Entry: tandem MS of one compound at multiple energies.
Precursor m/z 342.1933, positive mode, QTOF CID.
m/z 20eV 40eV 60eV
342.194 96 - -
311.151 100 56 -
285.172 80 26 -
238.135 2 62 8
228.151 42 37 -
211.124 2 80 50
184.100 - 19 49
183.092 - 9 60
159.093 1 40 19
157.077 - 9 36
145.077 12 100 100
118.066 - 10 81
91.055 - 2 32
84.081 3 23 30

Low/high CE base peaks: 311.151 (C17H19N4O2+) / 145.077 (C9H9N2+).
ADDUCT: [M+H]+
FRAGMENTS: 311.151 C17H19N4O2+, 285.172 C16H21N4O+, 238.135 C15H16N3+, 228.151 C14H18N3+, 211.124 C14H15N2+, 184.100 C12H12N2+, 183.092 C12H11N2+, 159.093 C10H11N2+
FORMULA: C18H23N5O2
SMILES: CNC(=O)NCC(=O)N1CCCCC1c1nc(-c2ccccc2)c[nH]1
